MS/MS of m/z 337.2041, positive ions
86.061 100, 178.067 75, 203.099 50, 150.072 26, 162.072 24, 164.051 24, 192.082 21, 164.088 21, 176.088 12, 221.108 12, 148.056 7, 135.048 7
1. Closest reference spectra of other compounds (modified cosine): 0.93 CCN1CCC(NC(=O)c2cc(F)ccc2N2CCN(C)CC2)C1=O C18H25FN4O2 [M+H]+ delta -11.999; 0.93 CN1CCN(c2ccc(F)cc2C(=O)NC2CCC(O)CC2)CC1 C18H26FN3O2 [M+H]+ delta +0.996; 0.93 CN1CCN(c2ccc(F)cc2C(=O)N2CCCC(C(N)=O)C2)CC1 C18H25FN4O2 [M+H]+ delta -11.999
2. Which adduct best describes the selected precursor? [M+H]+
3. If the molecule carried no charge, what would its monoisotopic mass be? 336.1962
4. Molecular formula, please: C17H25FN4O2
5. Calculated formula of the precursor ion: C17H26FN4O2+
6. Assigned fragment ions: 203.099 C12H12FN2+; 178.067 C10H9FNO+; 162.072 C10H9FN+; 150.072 C9H9FN+; 86.061 C4H8NO+
7. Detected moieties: amide, tertiary amine, aniline nitrogen, benzene ring, piperazine, aryl fluoride
8. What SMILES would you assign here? CC(C)N(CC(N)=O)C(=O)c1cc(F)ccc1N1CCN(C)CC1
9. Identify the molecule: 2-{1-[5-fluoro-2-(4-methylpiperazin-1-yl)phenyl]-N-(propan-2-yl)formamido}acetamide
10. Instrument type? Bruker timsTOF Pro 2
11. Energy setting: 40 eV
12. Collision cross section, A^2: 172.2
